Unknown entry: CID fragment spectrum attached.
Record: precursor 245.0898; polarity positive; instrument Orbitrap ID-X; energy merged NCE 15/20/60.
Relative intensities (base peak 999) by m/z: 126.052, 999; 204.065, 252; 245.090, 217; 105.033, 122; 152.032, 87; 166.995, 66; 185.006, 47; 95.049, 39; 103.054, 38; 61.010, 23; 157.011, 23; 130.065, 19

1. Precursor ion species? [M+Na]+
2. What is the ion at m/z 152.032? C5H7NNaO3+
3. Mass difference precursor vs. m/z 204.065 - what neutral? H4NNa
4. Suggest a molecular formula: C11H14N2O3
5. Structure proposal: CC(C)(NC(=O)Nc1ccccc1)C(=O)O
